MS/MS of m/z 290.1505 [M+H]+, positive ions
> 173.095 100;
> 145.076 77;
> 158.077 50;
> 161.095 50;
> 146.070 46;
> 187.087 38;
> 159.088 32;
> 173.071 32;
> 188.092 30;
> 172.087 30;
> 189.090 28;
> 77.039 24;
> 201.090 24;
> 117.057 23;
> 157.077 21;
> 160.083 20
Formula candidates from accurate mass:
C8H19N9OS (-0.4 ppm), C10H22F3N3OS (-1.2 ppm), C15H19N3O3 (+2.0 ppm), C14H24ClNO3 (-4.3 ppm), C8H16FN9O2 (+7.3 ppm); 19 CHNOPSFCl formulas within 10 ppm
Empirical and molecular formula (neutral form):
C15H19N3O3
Functional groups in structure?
amide, methoxy, benzene ring, pyrazole
Which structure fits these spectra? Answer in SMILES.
CCOCC(=O)Nc1cc(-c2cccc(OC)c2)nn1C
Instrument:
Bruker timsTOF Pro 2
Which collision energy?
60 eV
Collision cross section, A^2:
174.1
